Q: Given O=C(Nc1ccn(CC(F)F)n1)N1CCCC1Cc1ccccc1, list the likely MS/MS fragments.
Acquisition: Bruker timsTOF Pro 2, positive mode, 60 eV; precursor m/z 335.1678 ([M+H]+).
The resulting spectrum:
{"peak_list": {"84.025": 2.5, "91.054": 100.0, "99.035": 2.6, "105.070": 5.9, "106.040": 3.1, "111.036": 4.7, "115.055": 17.6, "117.070": 32.4, "126.046": 3.4, "128.062": 10.0, "129.070": 4.7, "130.078": 5.5, "134.035": 4.5, "143.086": 3.1, "145.101": 4.2, "148.069": 5.2, "154.042": 19.6, "170.097": 5.8, "174.048": 20.6, "188.108": 3.2}}
CCS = 172.3
